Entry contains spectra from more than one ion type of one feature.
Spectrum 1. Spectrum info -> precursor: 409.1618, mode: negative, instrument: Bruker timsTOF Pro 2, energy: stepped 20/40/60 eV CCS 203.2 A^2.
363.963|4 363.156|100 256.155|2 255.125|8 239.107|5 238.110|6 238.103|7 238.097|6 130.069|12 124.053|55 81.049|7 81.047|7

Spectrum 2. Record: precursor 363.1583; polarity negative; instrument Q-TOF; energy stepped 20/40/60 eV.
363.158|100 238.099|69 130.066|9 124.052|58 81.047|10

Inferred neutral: 364.1636 from 409.1618 as [M+HCOO]-; 364.1656 from 363.1583 as [M-H]-
formula: C19H20N6O2
fragments: from the [M+HCOO]- precursor, 363.156 C19H19N6O2-; 255.125 C14H15N4O-; 124.053 C5H6N3O-; 81.047 C4H5N2-
smiles: C(=O)(c1cc(C)n[nH]1)N1Cc2ccc(CNC(=O)c3cc(C)n[nH]3)cc2C1
